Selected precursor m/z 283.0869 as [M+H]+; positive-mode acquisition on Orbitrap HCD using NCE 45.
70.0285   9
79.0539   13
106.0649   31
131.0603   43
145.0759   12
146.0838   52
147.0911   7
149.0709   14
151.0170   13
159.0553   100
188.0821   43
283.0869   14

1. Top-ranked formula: C11H14N4O3S
2. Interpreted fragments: 188.0821 C10H10N3O+; 159.0553 C9H7N2O+; 131.0603 C8H7N2+
3. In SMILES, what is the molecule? Cc1c(C(=O)NCCS(N)(=O)=O)ccc2cncn12
